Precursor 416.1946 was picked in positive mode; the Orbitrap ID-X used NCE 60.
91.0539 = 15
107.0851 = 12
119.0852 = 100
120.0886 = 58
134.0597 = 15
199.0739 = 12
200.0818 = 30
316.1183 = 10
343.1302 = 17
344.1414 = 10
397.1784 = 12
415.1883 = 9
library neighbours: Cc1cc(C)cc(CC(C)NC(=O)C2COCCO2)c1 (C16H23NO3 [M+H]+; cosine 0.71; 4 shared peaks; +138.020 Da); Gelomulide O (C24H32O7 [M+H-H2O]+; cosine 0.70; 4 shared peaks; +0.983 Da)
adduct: [M]+
formula: C23H24N6O2
class: Piperidines / Phenylpiperidines
name: XMD16-5
smiles: c1nc(Nc2ccc(N3CCC(O)CC3)cc2)nc2c1NC(=O)c1ccccc1N2C
